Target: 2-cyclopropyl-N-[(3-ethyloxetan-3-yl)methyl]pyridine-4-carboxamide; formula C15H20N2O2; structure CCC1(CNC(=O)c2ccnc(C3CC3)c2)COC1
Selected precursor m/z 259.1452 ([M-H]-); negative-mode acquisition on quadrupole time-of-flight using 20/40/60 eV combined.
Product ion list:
s (> 30 %)	229.135 118.067
m (5–30 %)	259.146 161.072
w (≤ 5 %)	230.144 110.060
Collision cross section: 169.5
